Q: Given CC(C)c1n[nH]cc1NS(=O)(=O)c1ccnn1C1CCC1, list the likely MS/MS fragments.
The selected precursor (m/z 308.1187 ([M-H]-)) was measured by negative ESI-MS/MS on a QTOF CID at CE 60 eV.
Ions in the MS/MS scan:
intense (over 30%): 66.036 67.031 [C3H3N2-] 93.046 [C5H5N2-] 94.066 [C6H8N-]
moderate (5 to 30%): 65.015 [C3HN2-] 109.040 118.041 121.077 [C7H9N2-] 157.006 [C5H5N2O2S-] 185.039 [C7H9N2O2S-]
faint (up to 5%): 63.962 [O2S-] 122.072 [C6H8N3-] 130.991 [C3H3N2O2S-] 172.064 173.069 280.086 [C11H14N5O2S-]
Collision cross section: 170.1
